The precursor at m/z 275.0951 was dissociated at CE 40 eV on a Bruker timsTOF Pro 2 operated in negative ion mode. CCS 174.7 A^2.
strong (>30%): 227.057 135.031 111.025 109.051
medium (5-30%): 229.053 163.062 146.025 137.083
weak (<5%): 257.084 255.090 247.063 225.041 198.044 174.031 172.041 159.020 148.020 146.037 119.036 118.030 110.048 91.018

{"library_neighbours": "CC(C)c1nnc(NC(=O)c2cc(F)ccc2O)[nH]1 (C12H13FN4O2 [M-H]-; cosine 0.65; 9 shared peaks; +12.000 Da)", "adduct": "[M-H]-", "formula": "C13H13FN4O2", "fragments": "227.057 C11H7N4O2-; 111.025 C6H4FO-; 109.051 C4H5N4-", "groups": "amide; phenol; benzene ring; aryl fluoride", "smiles": "O=C(Nc1n[nH]c(C2CCC2)n1)c1ccc(O)cc1F"}
